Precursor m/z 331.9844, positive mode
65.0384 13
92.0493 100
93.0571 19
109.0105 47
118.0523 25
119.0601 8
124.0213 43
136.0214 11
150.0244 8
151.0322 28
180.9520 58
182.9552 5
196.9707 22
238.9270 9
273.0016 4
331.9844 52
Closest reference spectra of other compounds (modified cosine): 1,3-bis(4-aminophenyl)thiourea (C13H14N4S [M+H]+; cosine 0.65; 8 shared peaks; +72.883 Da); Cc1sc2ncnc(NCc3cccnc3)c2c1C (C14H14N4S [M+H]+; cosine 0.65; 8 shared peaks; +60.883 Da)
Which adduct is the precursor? [M+H]+
Give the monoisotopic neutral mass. 330.9779
Write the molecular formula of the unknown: C14H10BrN3S
Inferred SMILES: Brc1ccc(-c2nnc(Nc3ccccc3)s2)cc1
Instrument: Orbitrap ID-X
Energy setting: NCE 45
